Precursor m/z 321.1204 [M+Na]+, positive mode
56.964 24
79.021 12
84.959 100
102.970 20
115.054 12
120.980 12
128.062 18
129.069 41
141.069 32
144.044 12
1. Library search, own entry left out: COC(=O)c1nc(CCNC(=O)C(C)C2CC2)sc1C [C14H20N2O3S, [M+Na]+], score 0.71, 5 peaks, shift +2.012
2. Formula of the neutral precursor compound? C17H18N2O3
3. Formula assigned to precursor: C17H18N2NaO3+
4. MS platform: Orbitrap ID-X
5. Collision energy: 60% (normalized)
